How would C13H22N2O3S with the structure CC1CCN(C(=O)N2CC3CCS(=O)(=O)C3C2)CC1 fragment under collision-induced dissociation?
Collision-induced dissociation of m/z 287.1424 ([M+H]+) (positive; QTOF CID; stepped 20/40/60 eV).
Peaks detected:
79.0548 4
81.0705 3
83.0860 10
84.0824 4
97.0652 2
126.0918 100
188.0378 7
287.1428 40
CCS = 163.8
